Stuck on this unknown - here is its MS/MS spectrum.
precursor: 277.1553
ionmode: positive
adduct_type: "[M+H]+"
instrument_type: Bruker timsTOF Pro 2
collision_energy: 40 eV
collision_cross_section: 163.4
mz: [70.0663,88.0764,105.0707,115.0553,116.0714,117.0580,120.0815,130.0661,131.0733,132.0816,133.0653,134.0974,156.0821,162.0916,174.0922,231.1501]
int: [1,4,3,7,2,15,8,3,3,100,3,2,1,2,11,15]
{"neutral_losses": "CH2O2 (formic acid (or H2O + CO)) to 231.1501", "formula": "C15H20N2O3", "smiles": "CCC(C(=O)O)N1CCc2c(cccc2NC(C)=O)C1"}
